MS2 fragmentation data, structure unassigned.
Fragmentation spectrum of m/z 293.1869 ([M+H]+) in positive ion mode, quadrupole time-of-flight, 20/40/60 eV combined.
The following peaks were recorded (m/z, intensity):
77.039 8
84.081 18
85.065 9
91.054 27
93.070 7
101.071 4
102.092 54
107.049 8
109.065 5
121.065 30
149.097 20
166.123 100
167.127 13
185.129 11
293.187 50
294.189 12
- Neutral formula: C16H24N2O3
- Structure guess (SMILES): Cc1ccc(OCC(C)NC(=O)NC2CCOC2C)cc1
